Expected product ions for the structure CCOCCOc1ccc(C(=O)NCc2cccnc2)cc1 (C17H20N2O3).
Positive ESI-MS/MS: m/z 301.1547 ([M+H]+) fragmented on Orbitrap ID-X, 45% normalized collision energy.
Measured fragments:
mz Int. annotation
121.0280 1.00 C7H5O2+
193.0858 0.43 C11H13O3+
45.0332 0.28 C2H5O+
73.0644 0.17 C4H9O+
92.0490 0.13 C6H6N+
301.1553 0.09 C17H21N2O3+
211.0867 0.08 C13H11N2O+
128.0503 0.07
